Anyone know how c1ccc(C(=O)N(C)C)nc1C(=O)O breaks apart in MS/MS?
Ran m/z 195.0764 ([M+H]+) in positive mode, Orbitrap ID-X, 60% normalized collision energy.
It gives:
41.0384, 0.14
51.0227, 0.16
56.0492, 0.20
65.0382, 0.13
66.0335, 0.18
72.0440, 1.00
78.0334, 0.34
92.0491, 0.17
94.0283, 0.98
96.0440, 0.53
104.0127, 0.24
140.0338, 0.32
